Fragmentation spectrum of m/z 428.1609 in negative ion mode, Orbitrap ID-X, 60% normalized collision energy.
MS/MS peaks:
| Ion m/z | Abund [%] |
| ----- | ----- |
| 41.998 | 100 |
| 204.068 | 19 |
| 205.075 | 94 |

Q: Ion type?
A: [M+HCOO]-
Q: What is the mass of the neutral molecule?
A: 383.1634
Q: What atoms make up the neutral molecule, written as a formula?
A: C24H21N3O2
Q: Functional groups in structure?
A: amide, alcohol, benzene ring, pyridine
Q: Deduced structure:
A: O=C(NC(CO)Cc1ccccc1)c1cc(-c2ccncc2)nc2ccccc12
